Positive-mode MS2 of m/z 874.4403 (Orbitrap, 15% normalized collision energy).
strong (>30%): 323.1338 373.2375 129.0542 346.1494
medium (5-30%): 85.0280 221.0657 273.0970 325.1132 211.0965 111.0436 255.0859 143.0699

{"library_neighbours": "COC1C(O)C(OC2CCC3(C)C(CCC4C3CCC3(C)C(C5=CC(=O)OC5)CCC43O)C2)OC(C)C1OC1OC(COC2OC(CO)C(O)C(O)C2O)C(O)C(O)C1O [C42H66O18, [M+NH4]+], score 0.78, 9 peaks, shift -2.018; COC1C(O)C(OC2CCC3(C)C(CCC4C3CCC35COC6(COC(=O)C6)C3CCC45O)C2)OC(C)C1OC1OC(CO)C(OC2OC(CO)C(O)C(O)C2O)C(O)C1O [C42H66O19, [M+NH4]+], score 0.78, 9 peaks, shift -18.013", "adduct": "[M+NH4]+", "formula": "C42H64O18", "rdbe": "11", "class": "Organooxygen compounds / Carbohydrates and carbohydrate conjugates", "np_class": "Terpenoids / Steroids", "smiles": "C=C1C(C2=CC(=O)OC2)CCC2(O)C1CC1C2CCC2CC(OC3OC(C)C(OC4OC(COC5OC(CO)C(O)C(O)C5O)C(O)C(O)C4O)C(OC)C3O)CCC21C"}
